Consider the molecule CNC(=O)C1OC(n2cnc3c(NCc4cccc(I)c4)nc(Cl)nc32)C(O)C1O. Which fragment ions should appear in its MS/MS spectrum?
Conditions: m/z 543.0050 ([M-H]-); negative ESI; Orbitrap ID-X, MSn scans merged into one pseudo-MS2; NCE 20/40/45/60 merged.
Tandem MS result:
64.0065 (4), 66.0096 (79), 126.9047 (69), 131.0235 (100), 132.0313 (12), 347.9735 (8), 383.9500 (6), 543.0031 (41)
